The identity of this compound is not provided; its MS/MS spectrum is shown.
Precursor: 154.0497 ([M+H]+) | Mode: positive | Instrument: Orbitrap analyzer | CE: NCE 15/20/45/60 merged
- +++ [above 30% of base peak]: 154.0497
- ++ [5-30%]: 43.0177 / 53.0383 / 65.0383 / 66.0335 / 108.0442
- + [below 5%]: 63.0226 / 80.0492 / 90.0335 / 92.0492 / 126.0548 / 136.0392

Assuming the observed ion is [M+H]+, M is 154.0497 - 1.0073 = 153.0424 Da.
2 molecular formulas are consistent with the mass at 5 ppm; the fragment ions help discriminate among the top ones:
C5H9F2NS +0.3 ppm, 9%
C7H7NO3 -1.1 ppm, 100%
No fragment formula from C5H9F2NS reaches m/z 108.0442, yet C7H7NO3 explains it as C6H6NO+.
The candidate C7H7NO3 wins on explained fragment intensity; error -1.1 ppm, RDBE 5.
The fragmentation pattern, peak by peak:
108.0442 C6H6NO+, loss of formic acid (or H2O + CO) (CH2O2)
80.0492 C5H6N+, loss of C2H2O3
66.0335 C4H4N+, loss of C3H4O3
The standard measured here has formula C7H7NO3 and structure Cc1cc(C(=O)O)cc(=O)[nH]1.
